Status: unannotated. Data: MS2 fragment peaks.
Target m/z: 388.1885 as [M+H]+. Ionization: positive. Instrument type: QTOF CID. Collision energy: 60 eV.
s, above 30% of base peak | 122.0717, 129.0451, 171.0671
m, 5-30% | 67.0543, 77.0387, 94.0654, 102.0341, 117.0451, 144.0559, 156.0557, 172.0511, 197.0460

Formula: C21H21N7O
Smiles: C1CCCC1n1nnc2c1CC(c1nc(-c3ccc4nccnc4c3)no1)CC2
